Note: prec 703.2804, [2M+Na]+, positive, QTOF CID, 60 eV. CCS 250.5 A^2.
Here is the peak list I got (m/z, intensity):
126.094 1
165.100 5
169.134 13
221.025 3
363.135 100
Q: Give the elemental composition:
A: C16H24N2O4S
Q: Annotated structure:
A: COc1cccc(S(=O)(=O)CCN2CCCC(NC(C)=O)C2)c1
